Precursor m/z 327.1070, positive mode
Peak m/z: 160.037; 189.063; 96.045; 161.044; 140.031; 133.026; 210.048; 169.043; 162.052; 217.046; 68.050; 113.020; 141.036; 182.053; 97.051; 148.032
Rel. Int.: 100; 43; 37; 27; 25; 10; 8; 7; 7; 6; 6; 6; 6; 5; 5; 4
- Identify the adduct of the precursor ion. [M+H]+
- Candidate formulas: C14H13F3N4O2 (+2.0 ppm), C12H24ClN2O2PS (+3.9 ppm), C14H19ClN4OS (+8.9 ppm); 68 CHNOPSFCl formulas within 10 ppm
- So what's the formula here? C14H13F3N4O2
- Precursor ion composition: C14H14F3N4O2+
- Assign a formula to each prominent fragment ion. 210.048 C9H6F2N3O+, 96.045 C5H6NO+, 68.050 C4H6N+
- Structural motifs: pyridine, pyrazole, trifluoromethyl
- Top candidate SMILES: Cc1cc(Cn2c(=O)c3c(C(F)(F)F)cc(C)nc3n2C)on1
- Annotated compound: 1,6-dimethyl-2-[(3-methyl-1,2-oxazol-5-yl)methyl]-4-(trifluoromethyl)-1H,2H,3H-pyrazolo[3,4-b]pyridin-3-one
- Instrument: Bruker timsTOF Pro 2
- Which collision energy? 60 eV
- CCS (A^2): 170.3
